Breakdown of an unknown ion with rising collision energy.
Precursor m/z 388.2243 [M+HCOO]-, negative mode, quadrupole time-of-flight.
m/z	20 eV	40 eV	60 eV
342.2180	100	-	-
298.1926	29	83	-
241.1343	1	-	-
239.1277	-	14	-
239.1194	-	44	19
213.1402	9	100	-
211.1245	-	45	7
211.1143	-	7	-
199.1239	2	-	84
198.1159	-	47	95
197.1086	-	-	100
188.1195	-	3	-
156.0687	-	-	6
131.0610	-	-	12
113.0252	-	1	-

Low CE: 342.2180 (C20H28N3O2-) most intense. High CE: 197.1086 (C13H13N2-) most intense.
1. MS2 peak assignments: 342.2180 C20H28N3O2-; 298.1926 C18H24N3O-; 239.1194 C15H15N2O-; 213.1402 C14H17N2-; 211.1245 C14H15N2-; 199.1239 C13H15N2-; 197.1086 C13H13N2-; 131.0610 C8H7N2-
2. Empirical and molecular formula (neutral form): C20H29N3O2
3. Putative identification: 2-(2-cyclohexyl-1H-1,3-benzodiazol-1-yl)-N-ethyl-N-[(2S)-2-hydroxypropyl]acetamide
4. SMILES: C(C)(O)CN(CC)C(=O)Cn1c(C2CCCCC2)nc2ccccc21
